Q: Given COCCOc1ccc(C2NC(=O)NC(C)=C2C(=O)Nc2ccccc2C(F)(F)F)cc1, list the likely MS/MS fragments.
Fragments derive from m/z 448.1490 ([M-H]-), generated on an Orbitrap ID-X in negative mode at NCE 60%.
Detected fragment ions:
41.998 (0.647) "CNO-"
61.988 (0.059)
82.029 (0.098) "C4H4NO-"
117.034 (0.073) "C8H5O-"
118.042 (0.178)
119.050 (0.066) "C8H7O-"
120.025 (0.068) "C7H3FN-"
121.029 (0.059)
140.031 (0.070) "C7H4F2N-"
142.042 (0.089)
144.045 (0.239) "C9H6NO-"
158.060 (0.091) "C10H8NO-"
159.068 (0.055) "C10H9NO-"
160.037 (1.000) "C7H5F3N-"
160.076 (0.037) "C10H10NO-"
185.047 (0.279) "C11H7NO2-"
187.050 (0.043) "C10H7N2O2-"
201.066 (0.064) "C11H9N2O2-"
276.064 (0.033)
304.059 (0.115)
